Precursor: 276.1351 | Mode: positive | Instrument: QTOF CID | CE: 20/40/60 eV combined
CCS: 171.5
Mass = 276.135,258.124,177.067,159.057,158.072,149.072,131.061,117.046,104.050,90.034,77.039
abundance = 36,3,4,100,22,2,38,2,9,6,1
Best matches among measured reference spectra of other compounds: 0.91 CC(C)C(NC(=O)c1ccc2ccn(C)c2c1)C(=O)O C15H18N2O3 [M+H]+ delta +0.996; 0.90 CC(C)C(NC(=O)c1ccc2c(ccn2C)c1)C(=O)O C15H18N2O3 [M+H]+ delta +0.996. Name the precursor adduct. [M+H]+. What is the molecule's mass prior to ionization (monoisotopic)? 275.1270. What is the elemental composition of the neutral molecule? C14H17N3O3. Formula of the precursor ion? C14H18N3O3+. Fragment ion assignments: 159.057 C9H7N2O+, 158.072 C9H8N3+, 131.061 C8H7N2+, 90.034 C6H4N+. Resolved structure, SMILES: c1(C)nc2c(C(=O)NC3CC(O)C(O)C3)cccc2[nH]1.
